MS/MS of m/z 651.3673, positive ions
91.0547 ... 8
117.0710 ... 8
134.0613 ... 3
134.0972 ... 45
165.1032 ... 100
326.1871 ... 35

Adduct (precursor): [2M+H]+
Monoisotopic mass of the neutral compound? 325.1790
Molecular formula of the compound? C19H23N3O2
What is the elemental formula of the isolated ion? C38H47N6O4+
Which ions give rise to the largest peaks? 326.1871 C19H24N3O2+, 165.1032 C9H13N2O+, 134.0972 C9H12N+, 117.0710 C9H9+, 91.0547 C7H7+
Count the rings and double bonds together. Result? 10
What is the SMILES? C(=O)(NC)c1ccc(NC(=O)C(N)CCc2ccccc2)c(C)c1
So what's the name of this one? 4-[(2S)-2-amino-4-phenylbutanamido]-N,3-dimethylbenzamide
Instrument: Bruker timsTOF Pro 2
CE: 40 eV
Collision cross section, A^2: 255.8
